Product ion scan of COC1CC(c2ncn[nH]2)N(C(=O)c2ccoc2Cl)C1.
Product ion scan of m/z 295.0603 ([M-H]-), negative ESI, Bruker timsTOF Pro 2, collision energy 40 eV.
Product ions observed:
30-100%: m/z 100.980 [C4H2ClO-], 106.041 [C5H4N3-], 118.041 [C6H4N3-], 133.051 [C6H5N4-], 161.047 [C7H5N4O-]
5-30%: m/z 94.040 [C4H4N3-], 107.049, 108.057 [C5H6N3-], 123.044, 135.043, 150.067 [C7H8N3O-], 165.079 [C7H9N4O-]
Ion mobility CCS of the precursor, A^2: 165.0
